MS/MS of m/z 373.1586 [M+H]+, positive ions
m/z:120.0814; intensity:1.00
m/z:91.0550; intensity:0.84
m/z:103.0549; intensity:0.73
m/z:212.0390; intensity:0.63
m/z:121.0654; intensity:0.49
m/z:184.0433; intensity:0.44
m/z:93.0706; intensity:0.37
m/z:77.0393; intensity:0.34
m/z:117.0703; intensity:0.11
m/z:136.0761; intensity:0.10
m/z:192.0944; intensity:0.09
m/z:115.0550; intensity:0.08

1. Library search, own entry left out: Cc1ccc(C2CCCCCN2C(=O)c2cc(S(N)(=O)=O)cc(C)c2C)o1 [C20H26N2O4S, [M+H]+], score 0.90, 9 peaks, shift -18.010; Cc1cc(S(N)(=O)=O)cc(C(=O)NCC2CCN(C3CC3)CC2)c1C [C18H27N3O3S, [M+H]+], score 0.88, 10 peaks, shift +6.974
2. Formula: C20H24N2O3S
3. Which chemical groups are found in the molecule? amide; sulfonamide; benzene ring; piperidine
4. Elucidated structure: N1(C(=O)c2cc(S(N)(=O)=O)cc(C)c2C)CCCCC1c1ccccc1
5. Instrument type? Bruker timsTOF Pro 2
6. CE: 60 eV
7. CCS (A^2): 191.4
